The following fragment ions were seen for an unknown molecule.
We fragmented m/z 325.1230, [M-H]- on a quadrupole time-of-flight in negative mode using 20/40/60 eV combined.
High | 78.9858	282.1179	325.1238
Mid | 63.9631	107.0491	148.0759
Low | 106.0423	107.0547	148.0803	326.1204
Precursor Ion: C15H21N2O4S-
Fragments: 282.1179 C14H20NO3S-, 148.0759 C9H10NO-, 107.0491 C7H7O-, 78.9858 CH3O2S-, 63.9631 O2S-
Formula: C15H22N2O4S
Rdbe: 6
Smiles: Cc1ccc2c(c1)C(NC(=O)NCC(C)(C)S(C)(=O)=O)CO2
